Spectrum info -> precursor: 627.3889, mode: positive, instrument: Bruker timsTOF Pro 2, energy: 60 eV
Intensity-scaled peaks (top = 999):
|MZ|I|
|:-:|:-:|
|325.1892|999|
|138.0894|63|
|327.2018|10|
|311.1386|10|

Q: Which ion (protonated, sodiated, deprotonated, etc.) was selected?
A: [2M+Na]+
Q: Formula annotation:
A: C18H26N2O2
Q: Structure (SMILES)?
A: CC(O)C1CCN(C(=O)NC2CCCCc3ccccc32)C1
Q: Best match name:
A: 3-(1-hydroxyethyl)-N-{6,7,8,9-tetrahydro-5H-benzo[7]annulen-5-yl}pyrrolidine-1-carboxamide
